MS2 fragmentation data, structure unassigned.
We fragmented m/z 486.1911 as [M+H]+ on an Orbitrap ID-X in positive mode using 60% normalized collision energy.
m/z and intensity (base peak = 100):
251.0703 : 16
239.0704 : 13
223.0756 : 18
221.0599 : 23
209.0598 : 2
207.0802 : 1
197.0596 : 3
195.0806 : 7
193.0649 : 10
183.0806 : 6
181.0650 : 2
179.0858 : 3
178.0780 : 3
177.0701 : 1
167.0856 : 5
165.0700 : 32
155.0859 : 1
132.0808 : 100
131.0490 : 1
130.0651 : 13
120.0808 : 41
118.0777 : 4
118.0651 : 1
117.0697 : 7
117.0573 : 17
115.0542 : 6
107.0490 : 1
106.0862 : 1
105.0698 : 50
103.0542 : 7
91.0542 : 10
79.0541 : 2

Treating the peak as [M+H]+ leaves a neutral of 486.1911 - 1.0073 = 485.1838 Da.
How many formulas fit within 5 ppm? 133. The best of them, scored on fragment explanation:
C29H27NO6 0.0 ppm, 100%
C18H31F3N5O3PS +0.2 ppm, 94%
C20H29FN5O6P -0.3 ppm, 96%
C27H29F2NO3S +0.4 ppm, 100%
C22H27N7O4S -1.4 ppm, 100%
Tied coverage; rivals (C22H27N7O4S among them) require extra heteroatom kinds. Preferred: C29H27NO6, 0.0 ppm, RDBE 17.
Going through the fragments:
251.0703 C16H11O3+, loss of C13H17NO3
239.0704 C15H11O3+, loss of C14H17NO3
223.0756 C15H11O2+, loss of C14H17NO4
221.0599 C15H9O2+, loss of C14H19NO4
132.0808 C9H10N+, loss of C20H18O6
130.0651 C9H8N+, loss of C20H20O6
120.0808 C8H10N+, loss of C21H18O6; phenylalanine immonium
117.0573 C8H7N+, loss of C21H21O6
105.0698 C8H9+, loss of C21H19NO6
Here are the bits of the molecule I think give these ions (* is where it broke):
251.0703 *COc1ccc2c(-c3ccccc3)cc(=O)oc2c1
239.0704 *Oc1ccc2c(-c3ccccc3)cc(=O)oc2c1
223.0756 *c1ccc2c(-c3ccccc3)cc(=O)oc2c1
221.0599 *c1ccc2c(-c3ccccc3)cc(=O)oc2c1
Solution: EiM07-30168 (C29H27NO6), SMILES CC(C)OC(=O)C(Cc1ccccc1)NC(=O)COc1ccc2c(-c3ccccc3)cc(=O)oc2c1.
This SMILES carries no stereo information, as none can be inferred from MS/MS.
